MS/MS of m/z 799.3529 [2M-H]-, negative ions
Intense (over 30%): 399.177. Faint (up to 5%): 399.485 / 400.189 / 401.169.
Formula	C22H28N2O3S
Precursor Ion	C44H55N4O6S2-
Instrument	Bruker timsTOF Pro 2
Collision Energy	40 eV
Ccs	287.5
